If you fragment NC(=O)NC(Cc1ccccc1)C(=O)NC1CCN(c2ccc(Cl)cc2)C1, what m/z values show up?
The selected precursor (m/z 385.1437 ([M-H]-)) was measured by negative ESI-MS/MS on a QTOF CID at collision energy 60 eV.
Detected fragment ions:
mzs = [126.012, 140.027, 150.011, 164.998, 186.090, 193.052, 195.074]
intensities = [9, 100, 9, 7, 9, 6, 14]
Ion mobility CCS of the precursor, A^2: 199.3
